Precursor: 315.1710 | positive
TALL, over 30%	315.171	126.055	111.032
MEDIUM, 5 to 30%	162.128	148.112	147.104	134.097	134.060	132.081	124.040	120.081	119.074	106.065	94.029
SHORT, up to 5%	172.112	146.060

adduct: [M+H]+
formula: C18H22N2O3
precursor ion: C18H23N2O3+
groups: amide, methoxy, benzene ring, pyridine
smiles: CCc1cccc(CC)c1NC(=O)COc1cccnc1OC
instrument: Bruker timsTOF Pro 2
collision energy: stepped 20/40/60 eV
ccs: 176.4
